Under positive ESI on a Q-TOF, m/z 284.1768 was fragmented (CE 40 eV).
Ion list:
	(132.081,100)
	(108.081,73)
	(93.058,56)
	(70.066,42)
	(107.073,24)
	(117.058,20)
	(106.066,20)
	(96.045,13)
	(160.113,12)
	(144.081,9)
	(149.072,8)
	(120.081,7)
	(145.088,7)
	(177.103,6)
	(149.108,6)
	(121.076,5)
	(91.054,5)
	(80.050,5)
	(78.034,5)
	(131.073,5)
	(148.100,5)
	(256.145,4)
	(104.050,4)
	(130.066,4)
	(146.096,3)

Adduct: [M+H]+
Top-ranked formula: C17H21N3O
Putative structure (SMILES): C(C(=O)N1CCC(N(C)c2ccccc2)C1)C1(C#N)CC1
Title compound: 1-(2-{3-[methyl(phenyl)amino]pyrrolidin-1-yl}-2-oxoethyl)cyclopropane-1-carbonitrile
